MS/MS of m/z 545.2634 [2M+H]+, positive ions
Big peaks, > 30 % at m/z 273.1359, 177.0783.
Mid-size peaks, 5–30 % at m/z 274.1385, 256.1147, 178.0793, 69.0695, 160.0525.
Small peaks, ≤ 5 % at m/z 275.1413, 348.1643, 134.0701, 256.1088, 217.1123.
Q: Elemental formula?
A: C14H16N4O2
Q: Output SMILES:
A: c1(-c2ccc(NC(N)=O)cc2)noc(C(C)C2CC2)n1
Q: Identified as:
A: {4-[5-(1-cyclopropylethyl)-1,2,4-oxadiazol-3-yl]phenyl}urea
Q: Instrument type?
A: Bruker timsTOF Pro 2
Q: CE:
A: 40 eV
Q: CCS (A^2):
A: 237.2
